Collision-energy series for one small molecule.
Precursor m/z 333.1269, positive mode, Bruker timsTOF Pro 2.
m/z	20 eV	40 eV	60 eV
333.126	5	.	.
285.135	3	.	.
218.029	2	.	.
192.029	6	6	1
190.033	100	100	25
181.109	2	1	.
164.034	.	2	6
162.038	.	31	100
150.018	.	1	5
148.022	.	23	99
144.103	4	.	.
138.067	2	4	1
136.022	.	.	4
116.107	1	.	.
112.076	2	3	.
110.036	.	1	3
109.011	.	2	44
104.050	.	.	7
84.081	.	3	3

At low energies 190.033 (C10H8NOS+) dominates the spectrum; 162.038 (C9H8NS+) does so at high energies.
{"adduct": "[M+H]+", "fragments": "190.033 C10H8NOS+; 162.038 C9H8NS+; 148.022 C8H6NS+; 109.011 C6H5S+", "formula": "C17H20N2O3S", "name": "6-(4-methoxypiperidine-1-carbonyl)-7-thia-2-azatricyclo[6.4.0.0,2,6]dodeca-1(12),8,10-trien-3-one", "smiles": "C1CN(C(=O)C23CCC(=O)N2c2ccccc2S3)CCC1OC"}
